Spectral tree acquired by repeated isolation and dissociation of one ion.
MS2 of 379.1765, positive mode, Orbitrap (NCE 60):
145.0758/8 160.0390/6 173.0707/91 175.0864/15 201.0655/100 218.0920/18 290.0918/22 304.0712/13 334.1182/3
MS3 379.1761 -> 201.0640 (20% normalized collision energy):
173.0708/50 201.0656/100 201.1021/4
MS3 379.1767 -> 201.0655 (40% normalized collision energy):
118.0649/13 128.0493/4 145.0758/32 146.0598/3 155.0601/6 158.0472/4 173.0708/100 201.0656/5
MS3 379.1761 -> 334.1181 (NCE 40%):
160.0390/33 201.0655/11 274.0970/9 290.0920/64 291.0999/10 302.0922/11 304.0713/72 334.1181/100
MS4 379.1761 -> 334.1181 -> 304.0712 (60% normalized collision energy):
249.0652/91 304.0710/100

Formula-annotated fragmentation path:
C21H23N4O3+ -(C10H14N2O)-> C11H9N2O2+
C21H23N4O3+ -(C2H7N)-> C19H16N3O3+ -(C2H6)-> C17H10N3O3+
1. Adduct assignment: [M+H]+
2. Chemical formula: C21H22N4O3
3. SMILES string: C(#N)c1ccc(C2C(C(N)=O)=C(C)Nc3c(C)cnc(OCC)c32)c(OC)c1
4. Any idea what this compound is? Finerenone
